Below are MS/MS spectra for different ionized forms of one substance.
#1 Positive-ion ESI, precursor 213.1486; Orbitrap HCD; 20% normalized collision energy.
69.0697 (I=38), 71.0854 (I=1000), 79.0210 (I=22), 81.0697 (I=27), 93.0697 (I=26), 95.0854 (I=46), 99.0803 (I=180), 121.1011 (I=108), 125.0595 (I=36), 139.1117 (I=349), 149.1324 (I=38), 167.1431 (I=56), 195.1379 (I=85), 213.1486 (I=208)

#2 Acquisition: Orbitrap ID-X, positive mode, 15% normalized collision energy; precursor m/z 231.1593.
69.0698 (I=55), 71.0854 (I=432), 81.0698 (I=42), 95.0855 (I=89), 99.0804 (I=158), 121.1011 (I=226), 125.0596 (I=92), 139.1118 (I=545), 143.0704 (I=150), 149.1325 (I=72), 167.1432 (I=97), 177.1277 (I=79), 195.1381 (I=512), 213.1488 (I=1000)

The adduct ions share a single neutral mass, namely 230.1519 from 213.1486 as [M+H-H2O]+; 230.1520 from 231.1593 as [M+H]+.
Question: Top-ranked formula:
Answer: C12H22O4
Question: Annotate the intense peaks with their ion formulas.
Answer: from the [M+H-H2O]+ precursor, 195.1379 C12H19O2+, 139.1117 C9H15O+, 121.1011 C9H13+, 99.0803 C6H11O+, 71.0854 C5H11+
Question: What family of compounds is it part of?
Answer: Organoheterocyclic compounds > Oxolanes
Question: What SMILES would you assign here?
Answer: CCC(O)C(C)C1CCC(C(C)C(=O)O)O1
